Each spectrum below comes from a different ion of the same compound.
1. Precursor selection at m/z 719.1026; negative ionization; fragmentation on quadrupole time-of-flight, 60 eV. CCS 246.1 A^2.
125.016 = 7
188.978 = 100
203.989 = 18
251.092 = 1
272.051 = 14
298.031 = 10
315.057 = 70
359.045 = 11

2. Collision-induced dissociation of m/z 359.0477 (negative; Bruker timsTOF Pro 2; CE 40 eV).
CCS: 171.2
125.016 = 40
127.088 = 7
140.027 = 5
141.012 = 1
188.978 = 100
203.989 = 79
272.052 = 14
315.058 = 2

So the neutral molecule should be 360.0549 from 719.1026 as [2M-H]-; 360.0550 from 359.0477 as [M-H]-.
Question: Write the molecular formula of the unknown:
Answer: C14H17ClN2O5S
Question: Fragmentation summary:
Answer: from the [2M-H]- precursor, 315.057 C13H16ClN2O3S-; 298.031 C13H13ClNO3S-; 272.051 C12H15ClNO2S-; 203.989 C7H7ClNO2S-; 188.978 C7H6ClO2S-
Question: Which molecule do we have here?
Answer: 3-[(4-carbamoylpiperidin-1-yl)sulfonyl]-5-chloro-2-methylbenzoic acid
Question: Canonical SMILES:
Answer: Cc1c(C(=O)O)cc(Cl)cc1S(=O)(=O)N1CCC(C(N)=O)CC1
